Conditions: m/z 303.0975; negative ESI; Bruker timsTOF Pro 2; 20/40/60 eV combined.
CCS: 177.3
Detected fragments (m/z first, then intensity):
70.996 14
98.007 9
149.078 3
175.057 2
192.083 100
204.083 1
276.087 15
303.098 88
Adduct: [M-H]-
Neutral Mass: 304.1046
Fragments: 276.087 C15H15FNOS-, 192.083 C11H11FNO-, 149.078 C10H10F-, 98.007 C4H4NS-
Formula: C16H17FN2OS
Rdbe: 9
Groups: amide; benzene ring; thiazole; aryl fluoride
Smiles: Cc1ncsc1CNC(=O)C1CC(c2ccc(F)cc2)C1
